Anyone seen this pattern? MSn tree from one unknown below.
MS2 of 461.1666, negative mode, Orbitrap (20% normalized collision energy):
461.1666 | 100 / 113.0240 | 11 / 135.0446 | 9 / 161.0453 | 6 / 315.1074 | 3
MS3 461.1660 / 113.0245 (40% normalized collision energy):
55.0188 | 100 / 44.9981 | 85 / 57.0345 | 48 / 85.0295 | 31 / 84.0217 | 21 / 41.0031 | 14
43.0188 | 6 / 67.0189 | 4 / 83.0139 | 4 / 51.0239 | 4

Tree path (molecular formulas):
C20H29O12-, minus C15H24O9 gives C5H5O3-
Ion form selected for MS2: [M-H]-. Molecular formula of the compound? C20H30O12. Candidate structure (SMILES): C1(O)C(OC2C(O)C(CO)OC(OCCc3ccc(O)c(O)c3)C2O)OC(C)C(O)C1O. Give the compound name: Verbasoside.
